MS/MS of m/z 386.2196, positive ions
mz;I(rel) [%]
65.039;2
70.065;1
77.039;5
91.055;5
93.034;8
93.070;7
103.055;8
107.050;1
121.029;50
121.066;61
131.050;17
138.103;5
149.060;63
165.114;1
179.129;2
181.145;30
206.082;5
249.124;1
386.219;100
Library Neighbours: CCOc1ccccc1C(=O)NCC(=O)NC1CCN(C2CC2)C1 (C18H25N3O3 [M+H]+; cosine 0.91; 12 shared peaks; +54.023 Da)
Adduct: [M+H]+
Formula: C20H27N5O3
Diagnostic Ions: 77.039 = phenyl
Rdbe: 10
Groups: amide, benzene ring
Smiles: CCOc1ccccc1C(=O)NCC(=O)N1CCn2c(C(C)C)nnc2C1C
Instrument: Bruker timsTOF Pro 2
Collision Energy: stepped 20/40/60 eV
Ccs: 191.7
